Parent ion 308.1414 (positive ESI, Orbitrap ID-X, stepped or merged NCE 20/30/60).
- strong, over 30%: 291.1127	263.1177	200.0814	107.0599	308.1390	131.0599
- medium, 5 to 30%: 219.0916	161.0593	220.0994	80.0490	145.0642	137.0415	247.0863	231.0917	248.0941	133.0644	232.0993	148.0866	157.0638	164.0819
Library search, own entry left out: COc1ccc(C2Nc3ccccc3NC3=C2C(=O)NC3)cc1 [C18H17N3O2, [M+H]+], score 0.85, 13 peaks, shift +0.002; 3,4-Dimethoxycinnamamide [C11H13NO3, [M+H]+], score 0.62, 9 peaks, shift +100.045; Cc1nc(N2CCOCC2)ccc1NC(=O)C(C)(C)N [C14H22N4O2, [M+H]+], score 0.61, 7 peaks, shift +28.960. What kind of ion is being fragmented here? [M+H]+. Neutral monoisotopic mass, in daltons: 307.1354. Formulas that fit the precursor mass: C8H18FN9OS (+0.7 ppm), C15H21N3O2S (-4.3 ppm), C11H17N9S (+4.4 ppm); 16 CHNOPSFCl formulas within 5 ppm. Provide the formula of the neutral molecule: C15H21N3O2S. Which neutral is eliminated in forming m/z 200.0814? C4H12OS. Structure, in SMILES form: Cc1cnc2n(c1=O)C(CC(=O)N1CCC(C)CC1)CS2.
